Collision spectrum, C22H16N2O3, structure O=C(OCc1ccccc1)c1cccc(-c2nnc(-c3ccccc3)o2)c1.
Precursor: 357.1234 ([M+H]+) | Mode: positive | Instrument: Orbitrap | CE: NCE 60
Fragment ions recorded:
S > 30 %: [91.0538 [C7H7+]	105.0331 [C7H5O+]]
M 5–30 %: [95.0487 [C6H7O+]	133.0280 [C8H5O2+]	152.0617	165.0697 [C13H9+]	239.0703	314.1178]
W ≤ 5 %: [65.0383	104.0491	166.0773 [C13H10+]	167.0855 [C13H11+]	179.0728	224.0705]
